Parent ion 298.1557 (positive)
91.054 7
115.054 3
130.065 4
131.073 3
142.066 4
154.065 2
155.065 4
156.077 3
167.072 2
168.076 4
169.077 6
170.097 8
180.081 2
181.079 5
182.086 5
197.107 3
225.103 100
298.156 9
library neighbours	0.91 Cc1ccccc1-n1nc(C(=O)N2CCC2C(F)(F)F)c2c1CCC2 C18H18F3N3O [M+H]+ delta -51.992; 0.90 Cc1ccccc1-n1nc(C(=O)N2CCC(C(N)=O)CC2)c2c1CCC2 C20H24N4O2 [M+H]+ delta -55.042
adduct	[M+H]+
formula	C17H19N3O2
smiles	Cc1ccccc1-n1nc(C(=O)N2CCOC2)c2c1CCC2
instrument	Bruker timsTOF Pro 2
collision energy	20/40/60 eV combined
ccs	170.1
